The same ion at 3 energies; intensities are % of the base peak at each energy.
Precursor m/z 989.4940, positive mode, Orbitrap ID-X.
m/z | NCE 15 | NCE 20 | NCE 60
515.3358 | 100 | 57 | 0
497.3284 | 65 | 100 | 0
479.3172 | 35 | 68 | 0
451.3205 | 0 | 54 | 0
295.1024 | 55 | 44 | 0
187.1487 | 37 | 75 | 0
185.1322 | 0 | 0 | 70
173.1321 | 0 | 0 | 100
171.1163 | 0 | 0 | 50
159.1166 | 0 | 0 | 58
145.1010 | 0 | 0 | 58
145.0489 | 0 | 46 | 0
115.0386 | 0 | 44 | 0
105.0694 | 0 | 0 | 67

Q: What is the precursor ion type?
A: [M+H]+
Q: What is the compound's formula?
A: C48H76O21
Q: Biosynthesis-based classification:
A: Terpenoids / Triterpenoids / Oleanane triterpenoids
Q: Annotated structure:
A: COC(=O)C1(C)CCC2(C(=O)OC3OC(CO)C(O)C(O)C3O)CCC3(C)C(=CCC4C5(C)CC(O)C(OC6OCC(OC7OC(CO)C(O)C(O)C7O)C(O)C6O)C(C)(CO)C5CCC43C)C2C1
Q: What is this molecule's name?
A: Esculentoside H
Q: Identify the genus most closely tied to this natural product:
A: Phytolacca
